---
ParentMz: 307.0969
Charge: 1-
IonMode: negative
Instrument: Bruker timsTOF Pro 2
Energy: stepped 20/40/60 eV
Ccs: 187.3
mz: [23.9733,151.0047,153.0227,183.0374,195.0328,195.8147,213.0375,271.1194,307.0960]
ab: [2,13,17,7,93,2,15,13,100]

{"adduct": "[M-H]-", "formula": "C14H17ClN4O2", "smiles": "CCCc1noc(CNc2cc(NC(C)=O)ccc2Cl)n1"}
